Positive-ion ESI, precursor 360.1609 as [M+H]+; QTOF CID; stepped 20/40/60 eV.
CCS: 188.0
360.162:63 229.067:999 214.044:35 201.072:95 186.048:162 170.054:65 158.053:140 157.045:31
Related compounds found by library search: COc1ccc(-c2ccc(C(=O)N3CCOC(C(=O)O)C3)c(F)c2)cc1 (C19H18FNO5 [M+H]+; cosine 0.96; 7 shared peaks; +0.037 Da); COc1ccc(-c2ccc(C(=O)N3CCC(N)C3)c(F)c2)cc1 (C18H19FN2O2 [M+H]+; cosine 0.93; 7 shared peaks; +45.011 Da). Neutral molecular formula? C20H22FNO4. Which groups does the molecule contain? amide, methoxy, benzene ring, morpholine, aryl fluoride. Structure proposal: COCC1CN(C(=O)c2ccc(-c3ccc(OC)cc3)cc2F)CCO1.
